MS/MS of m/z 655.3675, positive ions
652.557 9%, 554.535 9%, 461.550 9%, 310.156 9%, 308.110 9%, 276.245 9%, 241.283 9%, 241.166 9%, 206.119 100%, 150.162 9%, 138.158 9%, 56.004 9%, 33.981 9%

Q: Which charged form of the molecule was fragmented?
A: [2M+Na]+
Q: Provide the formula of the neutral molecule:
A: C17H24N4O2
Q: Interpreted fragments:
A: 241.166 C11H21N4O2+; 206.119 C12H16NO2+
Q: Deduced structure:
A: CCN(Cc1nnc(C)n1CC)CC1COc2ccccc2O1
Q: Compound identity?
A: [(2,3-dihydro-1,4-benzodioxin-2-yl)methyl](ethyl)[(4-ethyl-5-methyl-4H-1,2,4-triazol-3-yl)methyl]amine
Q: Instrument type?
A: Bruker timsTOF Pro 2
Q: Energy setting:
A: 60 eV
